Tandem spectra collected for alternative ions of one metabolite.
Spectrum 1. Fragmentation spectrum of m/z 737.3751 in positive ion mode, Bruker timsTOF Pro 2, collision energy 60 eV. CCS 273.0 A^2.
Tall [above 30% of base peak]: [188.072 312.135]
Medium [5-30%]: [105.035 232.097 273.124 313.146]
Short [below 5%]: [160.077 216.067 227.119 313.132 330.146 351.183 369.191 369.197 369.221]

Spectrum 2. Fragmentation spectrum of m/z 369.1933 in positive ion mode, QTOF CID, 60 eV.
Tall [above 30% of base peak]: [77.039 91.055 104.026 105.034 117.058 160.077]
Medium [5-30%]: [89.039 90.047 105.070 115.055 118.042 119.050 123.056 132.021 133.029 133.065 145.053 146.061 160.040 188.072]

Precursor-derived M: 368.1839 from 737.3751 as [2M+H]+; 368.1860 from 369.1933 as [M+H]+.
Elemental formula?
C20H24N4O3
Annotate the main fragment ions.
from the [M+H]+ precursor, 160.077 C10H10NO+; 117.058 C8H7N+; 105.034 C7H5O+; 91.055 C7H7+; 77.039 C6H5+
Structure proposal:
CCn1cc(C2CN(C(=O)c3ccc(C(=O)NC4CC4)cc3)CCO2)cn1
